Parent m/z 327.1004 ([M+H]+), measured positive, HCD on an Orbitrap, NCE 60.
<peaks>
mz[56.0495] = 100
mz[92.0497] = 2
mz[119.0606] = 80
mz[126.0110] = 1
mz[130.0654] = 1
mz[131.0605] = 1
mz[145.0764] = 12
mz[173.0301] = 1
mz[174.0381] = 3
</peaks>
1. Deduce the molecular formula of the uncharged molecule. C17H15ClN4O
2. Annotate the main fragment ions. 145.0764 C9H9N2+; 119.0606 C7H7N2+; 56.0495 C3H6N+
3. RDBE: 12
4. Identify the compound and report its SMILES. O=C(Nc1cccc(Cl)c1)N1CC(n2cnc3ccccc32)C1
